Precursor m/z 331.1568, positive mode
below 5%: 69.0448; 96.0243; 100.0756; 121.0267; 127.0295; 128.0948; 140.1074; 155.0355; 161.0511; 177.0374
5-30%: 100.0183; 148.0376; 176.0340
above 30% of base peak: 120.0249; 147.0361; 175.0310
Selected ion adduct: [M+H]+
Formulas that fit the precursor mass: C17H19FN4O2 (+1.0 ppm), C12H22N6O3S (+6.4 ppm), C12H25F2N2O4P (-7.5 ppm); 49 CHNOPSFCl formulas within 10 ppm
Which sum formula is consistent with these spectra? C17H19FN4O2
Elemental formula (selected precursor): C17H20FN4O2+
Label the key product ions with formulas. 175.0310 C9H4FN2O+, 147.0361 C8H4FN2+, 127.0295 C8H3N2+
Loss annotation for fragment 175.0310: C8H16N2O
rdbe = 10
Structure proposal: O=C(c1cc2nccnc2cc1F)N1CCC(N2CCOCC2)C1
Instrument: Bruker timsTOF Pro 2
CE: 60 eV
CCS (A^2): 173.3
